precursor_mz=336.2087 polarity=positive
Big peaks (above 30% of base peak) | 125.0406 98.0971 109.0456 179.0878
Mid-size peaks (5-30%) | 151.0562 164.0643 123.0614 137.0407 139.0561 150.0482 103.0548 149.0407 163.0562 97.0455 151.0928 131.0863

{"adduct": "[M+H]+", "neutral_mass": "335.2009", "formula": "C18H26FN3O2", "fragments": "125.0406 C7H6FO+, 109.0456 C7H6F+, 98.0971 C6H12N+", "groups": "tertiary amine; urea; benzene ring; pyrrolidine; aryl fluoride", "smiles": "O1c2cc(F)ccc2C(NC(=O)NCC2CCCN2C)CC1(C)C", "instrument": "Bruker timsTOF Pro 2", "collision_energy": "60 eV", "ccs": "182.2"}
